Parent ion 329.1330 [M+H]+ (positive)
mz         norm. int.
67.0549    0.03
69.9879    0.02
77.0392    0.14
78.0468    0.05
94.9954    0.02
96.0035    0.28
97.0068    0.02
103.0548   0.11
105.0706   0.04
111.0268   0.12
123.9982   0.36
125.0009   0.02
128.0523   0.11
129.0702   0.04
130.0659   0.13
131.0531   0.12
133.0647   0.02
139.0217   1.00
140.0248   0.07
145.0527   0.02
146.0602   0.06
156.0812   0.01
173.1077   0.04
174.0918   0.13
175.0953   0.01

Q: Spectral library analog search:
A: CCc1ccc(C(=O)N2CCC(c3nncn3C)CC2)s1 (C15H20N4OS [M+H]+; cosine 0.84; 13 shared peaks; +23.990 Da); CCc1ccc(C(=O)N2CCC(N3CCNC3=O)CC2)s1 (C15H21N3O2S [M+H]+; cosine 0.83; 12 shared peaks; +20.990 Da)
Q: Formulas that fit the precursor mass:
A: C15H19ClF2N4 (-2.8 ppm), C18H20N2O2S (+3.6 ppm), C11H17FN8OS (+8.3 ppm); 57 CHNOPSFCl formulas within 10 ppm
Q: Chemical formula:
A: C18H20N2O2S
Q: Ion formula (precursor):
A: C18H21N2O2S+
Q: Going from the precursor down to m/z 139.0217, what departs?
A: C11H14N2O
Q: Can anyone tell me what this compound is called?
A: 5-ethyl-N-[2-(1-oxo-1,2,3,4-tetrahydroisoquinolin-2-yl)ethyl]thiophene-2-carboxamide
Q: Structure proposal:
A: CCc1ccc(C(=O)NCCN2CCc3ccccc3C2=O)s1
Q: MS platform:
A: Bruker timsTOF Pro 2
Q: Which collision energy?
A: 60 eV
Q: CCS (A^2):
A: 180.6
